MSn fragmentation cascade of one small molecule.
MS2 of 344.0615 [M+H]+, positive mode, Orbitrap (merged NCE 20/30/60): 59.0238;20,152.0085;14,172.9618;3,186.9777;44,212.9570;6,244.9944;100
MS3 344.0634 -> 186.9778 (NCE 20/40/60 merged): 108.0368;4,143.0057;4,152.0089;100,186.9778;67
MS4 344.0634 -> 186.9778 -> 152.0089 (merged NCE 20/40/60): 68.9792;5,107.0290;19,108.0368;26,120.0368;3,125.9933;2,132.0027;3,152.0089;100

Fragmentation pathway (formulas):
C14H16ClFN3O2S+ -(C6H11N3O2)-> C8H5ClFS+ -(Cl)-> C8H5FS+
{"formula": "C14H15ClFN3O2S", "smiles": "CCCCNC(=O)NNC(=O)c1sc2cc(F)ccc2c1Cl"}
